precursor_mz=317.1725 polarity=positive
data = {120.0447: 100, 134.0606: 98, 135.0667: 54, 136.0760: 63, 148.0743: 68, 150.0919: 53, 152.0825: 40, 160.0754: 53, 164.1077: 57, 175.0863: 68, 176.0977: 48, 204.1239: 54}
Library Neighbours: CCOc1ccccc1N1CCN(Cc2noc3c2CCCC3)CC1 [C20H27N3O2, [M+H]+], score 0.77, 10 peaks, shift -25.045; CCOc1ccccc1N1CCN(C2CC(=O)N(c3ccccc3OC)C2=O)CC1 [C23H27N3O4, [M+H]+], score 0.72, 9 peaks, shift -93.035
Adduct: [M+H]+
Formula: C15H20N6O2
Fragments: 175.0863 C10H11N2O+; 164.1077 C10H14NO+; 160.0754 C10H10NO+; 150.0919 C9H12NO+; 148.0743 C9H10NO+; 136.0760 C8H10NO+; 134.0606 C8H8NO+; 120.0447 C7H6NO+
Smiles: CCOc1ccccc1N1CCN(C(=O)Cn2cnnn2)CC1
Instrument: Bruker timsTOF Pro 2
Collision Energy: 40 eV
Ccs: 171.4
